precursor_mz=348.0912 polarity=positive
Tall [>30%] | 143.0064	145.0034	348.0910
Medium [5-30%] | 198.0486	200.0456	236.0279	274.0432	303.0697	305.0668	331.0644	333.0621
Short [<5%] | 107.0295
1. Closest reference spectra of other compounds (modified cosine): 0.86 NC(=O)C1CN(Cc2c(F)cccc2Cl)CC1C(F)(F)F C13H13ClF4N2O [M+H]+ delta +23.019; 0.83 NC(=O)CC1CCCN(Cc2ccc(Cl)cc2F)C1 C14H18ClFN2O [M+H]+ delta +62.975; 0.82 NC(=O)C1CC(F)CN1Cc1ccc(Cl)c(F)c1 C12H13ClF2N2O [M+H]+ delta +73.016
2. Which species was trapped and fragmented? [M+H]+
3. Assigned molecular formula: C17H15ClFN3O2
4. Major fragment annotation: 331.0644 C17H13ClFN2O2+, 198.0486 C10H10ClFN+, 143.0064 C7H5ClF+
5. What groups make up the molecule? amide, benzene ring, pyridine, aryl fluoride, aryl chloride
6. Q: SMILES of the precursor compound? c1ccc(F)c(CN(C(=O)c2ccc(C(N)=O)nc2)C2CC2)c1Cl
7. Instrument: Bruker timsTOF Pro 2
8. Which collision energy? 20/40/60 eV combined
9. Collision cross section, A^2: 179.6
